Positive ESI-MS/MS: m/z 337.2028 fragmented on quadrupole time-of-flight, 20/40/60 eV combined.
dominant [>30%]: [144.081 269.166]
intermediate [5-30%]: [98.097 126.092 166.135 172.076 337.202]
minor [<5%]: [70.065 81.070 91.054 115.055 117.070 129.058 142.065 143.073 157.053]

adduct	[M+H]+
formula	C20H24N4O
precursor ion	C20H25N4O+
name	2-(6-methyl-1H-indol-3-yl)-1-{2-[(1H-pyrazol-1-yl)methyl]piperidin-1-yl}ethan-1-one
smiles	C1CCN(C(=O)Cc2c[nH]c3cc(C)ccc23)C(Cn2cccn2)C1
